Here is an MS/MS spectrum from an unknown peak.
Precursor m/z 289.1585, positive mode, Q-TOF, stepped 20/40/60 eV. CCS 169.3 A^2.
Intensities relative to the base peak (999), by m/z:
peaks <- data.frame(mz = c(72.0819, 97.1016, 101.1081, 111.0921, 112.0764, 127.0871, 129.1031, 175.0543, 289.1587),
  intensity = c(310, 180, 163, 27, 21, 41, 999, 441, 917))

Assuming [M+H]+, subtracting the adduct gives 289.1585 - 1.0073 = 288.1512 Da for the neutral.
A 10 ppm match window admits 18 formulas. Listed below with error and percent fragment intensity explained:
C11H18F2N6O +0.7 ppm, 100%
C13H24N2O3S +1.6 ppm, 100%
C13H21FN2O4 +9.3 ppm, 80%
C13H24N2O3S and C11H18F2N6O tie on the fragments. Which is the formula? C13H24N2O3S (+1.6 ppm, RDBE 3).
The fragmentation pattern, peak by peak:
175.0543 C6H11N2O2S+, loss of C7H14O
129.1031 C6H13N2O+, loss of C7H12O2S
127.0871 C6H11N2O+, loss of C7H14O2S
101.1081 C5H13N2+, loss of C8H12O3S
97.1016 C7H13+, loss of C6H12N2O3S
72.0819 C4H10N+, loss of C9H15NO3S; valine immonium
Pretty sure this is CC1(C)CNC(=O)C1NS(=O)(=O)CC1CCCCC1 - formula checks out as C13H24N2O3S.
